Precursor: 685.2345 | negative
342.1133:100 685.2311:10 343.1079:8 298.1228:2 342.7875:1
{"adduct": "[2M-H]-", "formula": "C14H21N3O5S", "smiles": "CCC1C(C(=O)O)CCN1S(=O)(=O)c1cnn(C2CCOC2)c1", "name": "2-ethyl-1-{[1-(oxolan-3-yl)-1H-pyrazol-4-yl]sulfonyl}pyrrolidine-3-carboxylic acid", "instrument": "Bruker timsTOF Pro 2", "collision_energy": "20 eV", "ccs": "245.9"}
